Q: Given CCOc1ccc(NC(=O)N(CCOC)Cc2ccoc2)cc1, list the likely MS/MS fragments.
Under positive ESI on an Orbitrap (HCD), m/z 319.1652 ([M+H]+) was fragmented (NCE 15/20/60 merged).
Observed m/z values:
- 44.0494 / 8
- 53.0383 / 8
- 76.0755 / 32
- 81.0332 / 100
- 150.0912 / 5
- 156.1017 / 55
- 218.1175 / 15
- 319.1648 / 11
